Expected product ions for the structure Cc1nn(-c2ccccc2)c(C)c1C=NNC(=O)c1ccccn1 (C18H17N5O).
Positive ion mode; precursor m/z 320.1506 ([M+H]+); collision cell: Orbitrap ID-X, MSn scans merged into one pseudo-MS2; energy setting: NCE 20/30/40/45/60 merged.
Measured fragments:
strong (>30%): 320.150 [C18H18N5O+] 198.102 [C12H12N3+] 118.065 173.107 [C11H13N2+] 96.044 51.023 95.049 77.038 [C6H5+] 78.034 [C5H4N+] 124.039
medium (5-30%): 142.052 117.057 105.045 [C6H5N2+] 123.055 [C6H7N2O+] 106.029 [C6H4NO+] 115.042 53.038 89.038 90.046 130.065
